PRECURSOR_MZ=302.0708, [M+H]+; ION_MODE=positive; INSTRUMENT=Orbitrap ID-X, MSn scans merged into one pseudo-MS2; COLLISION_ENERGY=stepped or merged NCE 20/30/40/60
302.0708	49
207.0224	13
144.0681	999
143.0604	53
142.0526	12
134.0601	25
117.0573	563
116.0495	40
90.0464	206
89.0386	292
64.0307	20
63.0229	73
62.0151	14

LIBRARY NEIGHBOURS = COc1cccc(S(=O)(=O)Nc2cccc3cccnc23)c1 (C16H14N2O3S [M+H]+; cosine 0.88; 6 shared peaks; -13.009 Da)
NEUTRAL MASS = 301.0633
CANDIDATE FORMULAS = C13H11N5O2S (+0.6 ppm), C12H13ClFN3O3 (+1.9 ppm), C8H14F3N5S2 (-2.5 ppm); 25 CHNOPSFCl formulas within 5 ppm
FORMULA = C13H11N5O2S
FRAGMENTS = 144.0681 C9H8N2+, 143.0604 C9H7N2+
GROUPS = aniline nitrogen; sulfonamide; benzene ring; pyridine; pyrimidine
SMILES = Nc1ncc(S(=O)(=O)Nc2cccc3cccnc23)cn1
